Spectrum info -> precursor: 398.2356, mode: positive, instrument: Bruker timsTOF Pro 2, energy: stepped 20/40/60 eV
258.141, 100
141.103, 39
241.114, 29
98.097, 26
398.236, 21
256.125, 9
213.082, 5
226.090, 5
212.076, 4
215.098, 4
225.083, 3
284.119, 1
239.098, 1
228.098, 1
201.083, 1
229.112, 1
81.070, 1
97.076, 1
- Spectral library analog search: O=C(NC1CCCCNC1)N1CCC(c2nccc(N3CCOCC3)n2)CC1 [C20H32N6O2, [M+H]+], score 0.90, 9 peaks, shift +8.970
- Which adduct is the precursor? [M+H]+
- Candidate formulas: C19H37F2NOS2 (-0.4 ppm), C22H28FN5O (+1.3 ppm), C18H33F2NO6 (+1.8 ppm), C14H35N7O2S2 (-2.6 ppm), C21H32FNO5 (+4.7 ppm); 44 CHNOPSFCl formulas within 10 ppm
- Formula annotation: C22H28FN5O
- Key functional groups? secondary amine; urea; benzene ring; piperidine; pyrimidine; aryl fluoride
- Any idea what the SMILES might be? C1(c2nccc(-c3ccc(F)cc3)n2)CCN(C(=O)NC2CCCCNC2)CC1
